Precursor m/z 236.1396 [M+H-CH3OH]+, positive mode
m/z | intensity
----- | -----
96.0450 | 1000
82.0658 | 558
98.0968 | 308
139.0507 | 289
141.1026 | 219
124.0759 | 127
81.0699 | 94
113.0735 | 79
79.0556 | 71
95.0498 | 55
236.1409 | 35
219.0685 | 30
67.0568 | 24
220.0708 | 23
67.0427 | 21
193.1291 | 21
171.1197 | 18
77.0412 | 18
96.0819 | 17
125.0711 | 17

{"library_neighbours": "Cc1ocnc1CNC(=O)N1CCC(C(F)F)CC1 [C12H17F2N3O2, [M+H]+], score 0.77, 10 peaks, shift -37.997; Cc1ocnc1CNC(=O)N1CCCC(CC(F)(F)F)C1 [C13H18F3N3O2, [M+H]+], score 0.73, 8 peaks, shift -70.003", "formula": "C13H21N3O3", "fragments": "141.1026 C7H13N2O+, 139.0507 C6H7N2O2+, 124.0759 C7H10NO+, 98.0968 C6H12N+, 96.0450 C5H6NO+, 82.0658 C5H8N+, 81.0699 C6H9+, 79.0556 C6H7+", "smiles": "COC1(C)CCN(C(=O)NCc2ncoc2C)CC1", "name": "4-methoxy-4-methyl-N-[(5-methyl-1,3-oxazol-4-yl)methyl]piperidine-1-carboxamide", "instrument": "Bruker timsTOF Pro 2", "collision_energy": "stepped 20/40/60 eV"}
